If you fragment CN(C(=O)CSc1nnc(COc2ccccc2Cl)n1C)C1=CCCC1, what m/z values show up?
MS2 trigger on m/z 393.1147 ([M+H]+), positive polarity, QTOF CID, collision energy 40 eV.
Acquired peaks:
strong (>30%): 169.031
medium (5-30%): 81.070 [C6H9+] 98.097 [C6H12N+] 140.028 [C5H6N3S+] 141.036 [C7H9OS+] 296.026 [C12H11ClN3O2S+]
